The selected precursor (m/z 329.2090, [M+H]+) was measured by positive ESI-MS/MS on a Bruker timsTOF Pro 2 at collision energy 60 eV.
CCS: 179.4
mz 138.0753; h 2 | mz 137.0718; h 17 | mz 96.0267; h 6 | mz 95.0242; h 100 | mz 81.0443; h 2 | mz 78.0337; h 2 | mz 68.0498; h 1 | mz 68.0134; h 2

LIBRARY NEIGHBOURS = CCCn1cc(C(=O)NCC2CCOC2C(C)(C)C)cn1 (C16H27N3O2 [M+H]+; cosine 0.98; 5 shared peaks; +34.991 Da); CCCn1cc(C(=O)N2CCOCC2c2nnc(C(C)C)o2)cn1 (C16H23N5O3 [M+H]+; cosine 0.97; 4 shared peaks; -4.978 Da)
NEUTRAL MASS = 328.2012
CANDIDATE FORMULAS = C17H24N6O (+1.7 ppm), C16H28F4O2 (-2.5 ppm), C11H29ClN6O3 (+8.4 ppm); 26 CHNOPSFCl formulas within 10 ppm
FORMULA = C17H24N6O
RDBE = 9
SMILES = C1C(N(C)Cc2ncccn2)CCN1C(=O)c1cnn(CCC)c1
